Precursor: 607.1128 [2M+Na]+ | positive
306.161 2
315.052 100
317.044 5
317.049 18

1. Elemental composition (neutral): C14H13ClN2O3
2. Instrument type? Bruker timsTOF Pro 2
3. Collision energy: 20 eV
4. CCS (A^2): 238.6
